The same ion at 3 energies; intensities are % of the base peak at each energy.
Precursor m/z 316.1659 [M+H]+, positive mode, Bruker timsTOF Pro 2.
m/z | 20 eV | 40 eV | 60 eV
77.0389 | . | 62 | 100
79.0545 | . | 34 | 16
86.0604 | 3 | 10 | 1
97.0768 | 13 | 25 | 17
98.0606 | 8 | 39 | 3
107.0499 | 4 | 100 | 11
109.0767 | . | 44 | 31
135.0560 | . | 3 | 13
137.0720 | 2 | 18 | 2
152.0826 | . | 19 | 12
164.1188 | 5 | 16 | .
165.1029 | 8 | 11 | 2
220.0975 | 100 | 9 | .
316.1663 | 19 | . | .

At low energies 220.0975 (C12H14NO3+) dominates the spectrum; 77.0389 (C6H5+) does so at high energies.
Question: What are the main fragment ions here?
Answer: 220.0975 C12H14NO3+; 165.1029 C9H13N2O+; 164.1188 C9H14N3+; 152.0826 C7H10N3O+; 137.0720 C7H9N2O+; 135.0560 C7H7N2O+; 109.0767 C6H9N2+; 107.0499 C7H7O+
Question: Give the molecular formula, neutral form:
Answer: C17H21N3O3
Question: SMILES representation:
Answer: C1COC(c2cnn(C)c2C)C1NC(=O)COc1ccccc1
